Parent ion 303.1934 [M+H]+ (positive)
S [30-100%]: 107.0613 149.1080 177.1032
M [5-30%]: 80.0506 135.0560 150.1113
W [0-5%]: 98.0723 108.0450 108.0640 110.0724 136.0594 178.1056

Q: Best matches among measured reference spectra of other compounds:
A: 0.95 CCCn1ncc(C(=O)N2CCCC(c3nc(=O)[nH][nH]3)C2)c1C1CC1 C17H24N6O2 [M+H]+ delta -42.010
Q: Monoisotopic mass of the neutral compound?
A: 302.1855
Q: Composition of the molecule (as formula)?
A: C15H22N6O
Q: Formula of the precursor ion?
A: C15H23N6O+
Q: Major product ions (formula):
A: 177.1032 C10H13N2O+; 149.1080 C9H13N2+; 135.0560 C7H7N2O+; 107.0613 C6H7N2+
Q: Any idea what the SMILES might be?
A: CCCn1ncc(C(=O)NCc2nnc(C)n2C)c1C1CC1
Q: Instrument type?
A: Bruker timsTOF Pro 2
Q: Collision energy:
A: 40 eV
Q: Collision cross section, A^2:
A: 179.3
